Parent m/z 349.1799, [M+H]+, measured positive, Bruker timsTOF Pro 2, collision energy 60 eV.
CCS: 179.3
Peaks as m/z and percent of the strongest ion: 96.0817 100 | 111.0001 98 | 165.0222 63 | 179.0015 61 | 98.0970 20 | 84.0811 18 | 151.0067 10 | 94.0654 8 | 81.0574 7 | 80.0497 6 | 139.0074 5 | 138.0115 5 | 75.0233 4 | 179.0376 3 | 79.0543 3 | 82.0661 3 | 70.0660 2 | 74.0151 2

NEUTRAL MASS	348.1717
PRECURSOR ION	C18H26ClN4O+
FRAGMENTS	165.0222 C8H6ClN2+; 111.0001 C6H4Cl+; 96.0817 C6H10N+
DIAGNOSTIC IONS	84.0811 = tetrahydropyridinium (piperidine type)
FORMULA	C18H25ClN4O
RDBE	8
GROUPS	secondary amine; tertiary amine; benzene ring; piperidine; aryl chloride
SMILES	N(C(C)C)C1CCCN(CCc2nc(-c3cccc(Cl)c3)no2)C1
